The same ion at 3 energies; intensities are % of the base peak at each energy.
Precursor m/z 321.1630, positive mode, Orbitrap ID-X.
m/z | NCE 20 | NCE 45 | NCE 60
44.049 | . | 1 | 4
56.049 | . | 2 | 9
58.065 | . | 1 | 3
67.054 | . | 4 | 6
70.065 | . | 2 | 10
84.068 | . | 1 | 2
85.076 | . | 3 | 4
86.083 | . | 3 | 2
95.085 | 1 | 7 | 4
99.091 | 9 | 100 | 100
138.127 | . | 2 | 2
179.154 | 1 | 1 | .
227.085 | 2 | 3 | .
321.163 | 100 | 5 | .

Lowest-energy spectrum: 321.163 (C17H25N2O2S+) on top. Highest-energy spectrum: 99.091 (C5H11N2+) on top.
1. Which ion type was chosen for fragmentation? [M+H]+
2. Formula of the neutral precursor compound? C17H24N2O2S
3. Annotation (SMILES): O=S(=O)(c1ccccc1)N1CCN(CC2CC=CCC2)CC1
